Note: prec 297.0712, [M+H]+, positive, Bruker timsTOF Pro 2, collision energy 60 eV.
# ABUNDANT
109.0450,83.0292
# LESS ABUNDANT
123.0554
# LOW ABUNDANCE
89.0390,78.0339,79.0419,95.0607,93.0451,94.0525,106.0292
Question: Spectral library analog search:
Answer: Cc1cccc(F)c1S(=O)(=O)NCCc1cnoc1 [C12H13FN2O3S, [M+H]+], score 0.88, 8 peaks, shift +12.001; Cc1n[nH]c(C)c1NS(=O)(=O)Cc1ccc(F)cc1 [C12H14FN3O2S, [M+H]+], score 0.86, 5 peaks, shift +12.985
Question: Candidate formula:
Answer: C13H13FN2O3S
Question: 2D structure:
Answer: COc1cccnc1NS(=O)(=O)Cc1cccc(F)c1
Question: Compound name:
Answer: 1-(3-fluorophenyl)-N-(3-methoxypyridin-2-yl)methanesulfonamide
